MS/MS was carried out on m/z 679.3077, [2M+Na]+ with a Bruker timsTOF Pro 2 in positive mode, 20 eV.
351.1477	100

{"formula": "C19H21FN2O2", "fragments": "351.1477 C19H21FN2NaO2+"}
